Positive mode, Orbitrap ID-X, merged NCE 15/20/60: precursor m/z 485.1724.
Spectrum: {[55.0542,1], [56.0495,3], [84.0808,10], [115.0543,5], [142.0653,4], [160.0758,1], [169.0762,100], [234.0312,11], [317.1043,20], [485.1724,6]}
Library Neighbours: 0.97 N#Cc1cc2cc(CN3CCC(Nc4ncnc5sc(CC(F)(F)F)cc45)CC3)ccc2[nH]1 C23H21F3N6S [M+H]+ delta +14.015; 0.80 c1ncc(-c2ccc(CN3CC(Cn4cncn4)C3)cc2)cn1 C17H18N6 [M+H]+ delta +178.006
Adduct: [M+H]+
Formula: C24H23F3N6S
Fragments: 317.1043 C13H16F3N4S+; 234.0312 C8H7F3N3S+; 169.0762 C11H9N2+; 142.0653 C10H8N+; 115.0543 C9H7+; 84.0808 C5H10N+
Smiles: Cc1c(CN2CCC(Nc3ncnc4sc(CC(F)(F)F)cc34)CC2)ccc2[nH]c(C#N)cc12
